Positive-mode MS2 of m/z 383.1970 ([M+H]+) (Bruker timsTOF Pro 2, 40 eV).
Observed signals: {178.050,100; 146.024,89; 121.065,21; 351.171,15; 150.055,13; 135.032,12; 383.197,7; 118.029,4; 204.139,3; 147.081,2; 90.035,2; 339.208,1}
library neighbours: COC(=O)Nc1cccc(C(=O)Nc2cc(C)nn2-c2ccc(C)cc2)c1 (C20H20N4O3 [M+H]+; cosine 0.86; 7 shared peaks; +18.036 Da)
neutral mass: 382.1893
candidate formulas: C14H28ClFN6O3 (+0.5 ppm), C22H26N2O4 (+1.2 ppm), C17H26F4N2O3 (+4.6 ppm), C14H31ClN6O2S (-5.4 ppm), C9H26ClF3N10O (-9.0 ppm); 73 CHNOPSFCl formulas within 10 ppm
formula: C22H26N2O4
fragments: 351.171 C21H23N2O3+, 178.050 C9H8NO3+, 150.055 C8H8NO2+, 146.024 C8H4NO2+, 121.065 C8H9O+
smiles: COC(=O)Nc1cccc(C(=O)N2CCC(Cc3ccc(OC)cc3)CC2)c1
